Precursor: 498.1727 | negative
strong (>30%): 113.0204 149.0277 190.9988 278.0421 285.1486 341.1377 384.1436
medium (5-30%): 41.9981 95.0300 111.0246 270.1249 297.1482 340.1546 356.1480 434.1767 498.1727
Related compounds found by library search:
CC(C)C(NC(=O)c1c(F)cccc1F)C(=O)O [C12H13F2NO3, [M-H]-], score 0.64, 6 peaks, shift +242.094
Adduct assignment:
[M-H]-
Top-ranked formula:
C27H27F2NO6
Peak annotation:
384.1436 C21H22NO6-; 149.0277 C8H4FNO-; 113.0204 C6H3F2-
Which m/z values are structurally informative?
41.9981 = cyanate
Can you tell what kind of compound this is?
Organic acids and derivatives > Carboxylic acids and derivatives > Amino acids, peptides, and analogues
Write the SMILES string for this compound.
c1(CC(NC(=O)c2c(F)cccc2F)C(=O)O)ccc(-c2c(OC)cc(COCC)cc2OC)cc1
Compound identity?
Firategrast
Instrument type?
Orbitrap ID-X
Which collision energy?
NCE 30%
